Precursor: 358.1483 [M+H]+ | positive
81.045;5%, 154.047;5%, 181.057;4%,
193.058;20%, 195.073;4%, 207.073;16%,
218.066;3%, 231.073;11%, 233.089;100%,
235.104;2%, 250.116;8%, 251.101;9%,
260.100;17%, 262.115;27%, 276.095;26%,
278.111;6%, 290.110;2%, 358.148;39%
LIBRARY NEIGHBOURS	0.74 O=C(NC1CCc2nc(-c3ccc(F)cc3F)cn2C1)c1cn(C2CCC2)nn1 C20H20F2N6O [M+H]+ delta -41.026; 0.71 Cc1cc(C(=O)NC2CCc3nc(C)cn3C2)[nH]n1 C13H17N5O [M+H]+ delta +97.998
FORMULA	C18H17F2N5O
SMILES	O=C(Cn1cccn1)NC1CCc2nc(-c3ccc(F)cc3F)cn2C1
INSTRUMENT	Bruker timsTOF Pro 2
COLLISION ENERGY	40 eV
CCS	183.5
